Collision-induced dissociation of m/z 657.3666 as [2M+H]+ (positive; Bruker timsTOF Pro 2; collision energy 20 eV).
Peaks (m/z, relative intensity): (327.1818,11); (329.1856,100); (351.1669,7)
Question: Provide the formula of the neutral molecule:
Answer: C19H24N2O3
